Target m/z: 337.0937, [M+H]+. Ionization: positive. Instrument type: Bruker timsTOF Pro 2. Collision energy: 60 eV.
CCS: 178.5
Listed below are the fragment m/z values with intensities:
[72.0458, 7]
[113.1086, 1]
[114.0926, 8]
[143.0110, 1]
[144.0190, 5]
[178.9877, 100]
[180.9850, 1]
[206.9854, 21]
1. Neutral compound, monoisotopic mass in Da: 336.0852
2. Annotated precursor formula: C14H17ClF3N2O2+
3. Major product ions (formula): 178.9877 C7H3ClF3+; 114.0926 C6H12NO+; 72.0458 C3H6NO+
4. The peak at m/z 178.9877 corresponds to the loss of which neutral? C7H14N2O2
5. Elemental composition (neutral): C14H16ClF3N2O2
6. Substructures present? amide; benzene ring; trifluoromethyl; aryl chloride
7. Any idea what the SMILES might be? CN(C)C(=O)CCCNC(=O)c1cc(Cl)cc(C(F)(F)F)c1
